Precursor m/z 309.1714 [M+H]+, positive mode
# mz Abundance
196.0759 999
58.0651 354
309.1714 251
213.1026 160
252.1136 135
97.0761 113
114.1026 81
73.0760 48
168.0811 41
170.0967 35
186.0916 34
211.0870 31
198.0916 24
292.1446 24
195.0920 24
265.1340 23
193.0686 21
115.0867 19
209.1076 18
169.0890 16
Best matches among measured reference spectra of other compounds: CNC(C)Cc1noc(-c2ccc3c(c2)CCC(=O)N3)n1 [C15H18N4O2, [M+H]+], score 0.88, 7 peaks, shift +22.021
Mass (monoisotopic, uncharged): 308.1637
Based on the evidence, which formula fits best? C18H20N4O
Which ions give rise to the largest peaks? 252.1136 C15H14N3O+, 170.0967 C12H12N+, 168.0811 C12H10N+, 114.1026 C5H12N3+, 58.0651 C3H8N+
Canonical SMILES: CNC(C)Cc1noc(-c2ccc(-c3ccccc3)nc2C)n1
MS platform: Orbitrap ID-X
Collision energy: NCE 30
